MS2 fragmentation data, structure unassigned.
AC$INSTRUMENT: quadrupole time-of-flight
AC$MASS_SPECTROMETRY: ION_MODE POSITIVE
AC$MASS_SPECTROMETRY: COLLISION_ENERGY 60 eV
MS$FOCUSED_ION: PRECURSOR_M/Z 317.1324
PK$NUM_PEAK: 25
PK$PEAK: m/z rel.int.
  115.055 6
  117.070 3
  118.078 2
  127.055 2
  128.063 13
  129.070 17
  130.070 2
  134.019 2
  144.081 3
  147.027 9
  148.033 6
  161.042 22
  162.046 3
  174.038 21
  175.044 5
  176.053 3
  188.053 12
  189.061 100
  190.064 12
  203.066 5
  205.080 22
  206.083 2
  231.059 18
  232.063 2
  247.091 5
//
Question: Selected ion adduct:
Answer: [M+H]+
Question: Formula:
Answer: C17H20N2O2S
Question: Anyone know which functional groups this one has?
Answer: amide; alcohol; benzene ring; thiazole
Question: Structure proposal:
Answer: Cc1ncsc1-c1ccc(CNC(=O)CC2(O)CCC2)cc1
